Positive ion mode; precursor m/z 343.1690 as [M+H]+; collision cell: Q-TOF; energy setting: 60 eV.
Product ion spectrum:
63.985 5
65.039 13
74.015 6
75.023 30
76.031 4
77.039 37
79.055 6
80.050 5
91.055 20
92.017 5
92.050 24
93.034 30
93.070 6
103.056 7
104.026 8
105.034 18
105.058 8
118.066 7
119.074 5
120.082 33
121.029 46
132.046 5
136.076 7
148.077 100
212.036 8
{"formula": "C16H26N2O4S", "diagnostic_ions": "105.034 = benzoyl; 77.039 = phenyl", "smiles": "CCNS(=O)(=O)c1ccc(C(=O)NCC(O)CC(C)(C)C)cc1", "name": "4-(ethylsulfamoyl)-N-(2-hydroxy-4,4-dimethylpentyl)benzamide"}
